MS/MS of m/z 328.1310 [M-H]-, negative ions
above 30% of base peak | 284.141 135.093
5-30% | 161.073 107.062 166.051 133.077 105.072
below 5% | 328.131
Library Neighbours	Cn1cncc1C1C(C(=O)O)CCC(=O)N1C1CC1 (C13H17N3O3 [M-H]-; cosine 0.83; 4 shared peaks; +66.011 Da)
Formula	C17H19N3O4
Fragments	284.141 C16H18N3O2-, 161.073 C9H9N2O-, 135.093 C8H11N2-
Smiles	O=C(O)C1c2ccoc2CCN1C(=O)Cc1n[nH]c2c1CCCC2
Name	5-[2-(4,5,6,7-tetrahydro-1H-indazol-3-yl)acetyl]-4H,5H,6H,7H-furo[3,2-c]pyridine-4-carboxylic acid
Instrument	Bruker timsTOF Pro 2
Collision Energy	stepped 20/40/60 eV
Ccs	180.6
